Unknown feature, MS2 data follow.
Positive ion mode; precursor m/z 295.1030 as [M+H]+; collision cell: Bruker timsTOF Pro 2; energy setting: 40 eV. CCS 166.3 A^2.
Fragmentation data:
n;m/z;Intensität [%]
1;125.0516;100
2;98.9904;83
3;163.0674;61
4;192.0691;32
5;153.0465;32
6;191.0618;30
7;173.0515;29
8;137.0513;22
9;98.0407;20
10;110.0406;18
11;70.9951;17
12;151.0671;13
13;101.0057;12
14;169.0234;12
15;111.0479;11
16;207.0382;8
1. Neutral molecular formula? C13H15FN4OS
2. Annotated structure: Cc1nnsc1C(=O)Nc1ccc(F)cc1NC(C)C
